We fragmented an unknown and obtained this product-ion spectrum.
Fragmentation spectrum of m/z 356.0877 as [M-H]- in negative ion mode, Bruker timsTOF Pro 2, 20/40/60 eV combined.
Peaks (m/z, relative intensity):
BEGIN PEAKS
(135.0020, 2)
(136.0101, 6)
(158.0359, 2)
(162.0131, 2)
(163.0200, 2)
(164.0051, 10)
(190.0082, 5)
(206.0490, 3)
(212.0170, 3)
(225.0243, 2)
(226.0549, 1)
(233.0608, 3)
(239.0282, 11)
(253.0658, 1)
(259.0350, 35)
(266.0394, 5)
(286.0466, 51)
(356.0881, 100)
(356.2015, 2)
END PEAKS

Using [M-H]-, the arithmetic 356.0877 + 1.0073 gives 357.0950 Da for M.
Formula: C18H16FN3O2S, +0.7 ppm, RDBE 12 (one of 99 candidates at 10 ppm).
Fragments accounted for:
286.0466 C14H9FN3OS-, loss of C4H6O
266.0394 C14H8N3OS-, loss of C4H7FO
190.0082 C8H4N3OS-, loss of C10H11FO
Substructures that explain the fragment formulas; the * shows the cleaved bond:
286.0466 *Nc1nc2ccc(NC(=O)c3ccccc3F)cc2s1
266.0394 *Nc1nc2ccc(NC(=O)c3ccccc3*)cc2s1
This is N-[2-(butyrylamino)-1,3-benzothiazol-6-yl]-2-fluorobenzamide (C18H16FN3O2S): CCCC(=O)Nc1nc2ccc(NC(=O)c3ccccc3F)cc2s1
